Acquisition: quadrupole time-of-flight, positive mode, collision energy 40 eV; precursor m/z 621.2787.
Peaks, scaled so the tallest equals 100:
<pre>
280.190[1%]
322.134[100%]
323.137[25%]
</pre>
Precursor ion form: [2M+Na]+
Write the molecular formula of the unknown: C14H19F2N3O2
